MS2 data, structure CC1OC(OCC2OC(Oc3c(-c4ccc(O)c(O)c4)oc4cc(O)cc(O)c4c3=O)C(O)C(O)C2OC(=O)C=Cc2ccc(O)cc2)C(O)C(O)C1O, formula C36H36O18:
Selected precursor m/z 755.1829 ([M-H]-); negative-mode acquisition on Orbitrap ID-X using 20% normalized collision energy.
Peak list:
300.0258 / 0.74
331.1902 / 1.00
343.1547 / 0.36
345.1678 / 0.66
609.1467 / 0.58
755.1782 / 0.62
